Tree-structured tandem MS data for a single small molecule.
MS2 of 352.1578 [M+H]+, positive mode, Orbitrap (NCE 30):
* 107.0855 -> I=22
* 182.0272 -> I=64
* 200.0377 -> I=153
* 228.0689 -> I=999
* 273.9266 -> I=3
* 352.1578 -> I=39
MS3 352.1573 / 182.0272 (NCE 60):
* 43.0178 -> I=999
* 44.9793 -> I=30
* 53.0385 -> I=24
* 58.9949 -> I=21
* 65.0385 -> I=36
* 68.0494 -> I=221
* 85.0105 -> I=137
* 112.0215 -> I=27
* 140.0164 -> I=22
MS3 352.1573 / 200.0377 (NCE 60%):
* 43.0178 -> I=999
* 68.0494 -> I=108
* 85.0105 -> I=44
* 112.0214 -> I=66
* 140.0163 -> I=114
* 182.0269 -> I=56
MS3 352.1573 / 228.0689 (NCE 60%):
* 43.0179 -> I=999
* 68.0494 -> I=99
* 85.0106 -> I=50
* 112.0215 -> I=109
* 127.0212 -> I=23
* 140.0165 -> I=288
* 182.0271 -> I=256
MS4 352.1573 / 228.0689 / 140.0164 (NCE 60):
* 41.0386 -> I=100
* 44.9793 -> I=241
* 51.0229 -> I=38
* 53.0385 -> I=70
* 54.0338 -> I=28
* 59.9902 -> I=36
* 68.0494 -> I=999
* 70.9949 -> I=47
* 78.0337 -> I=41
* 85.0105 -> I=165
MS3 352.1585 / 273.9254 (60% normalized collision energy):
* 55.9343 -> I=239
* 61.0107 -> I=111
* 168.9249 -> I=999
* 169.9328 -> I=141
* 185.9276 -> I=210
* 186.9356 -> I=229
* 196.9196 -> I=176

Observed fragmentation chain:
C18H26NO4S+, minus C10H18O2 gives C8H8NO2S+
C18H26NO4S+, minus C10H16O gives C8H10NO3S+
C18H26NO4S+, minus C8H12O gives C10H14NO3S+
Question: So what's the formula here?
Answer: C18H25NO4S
Question: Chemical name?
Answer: ethyl 5-acetyl-2-[(3-cyclopentylpropanoyl)amino]-4-methyl-3-thiophenecarboxylate
Question: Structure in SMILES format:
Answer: CCOC(=O)c1c(NC(=O)CCC2CCCC2)sc(C(C)=O)c1C
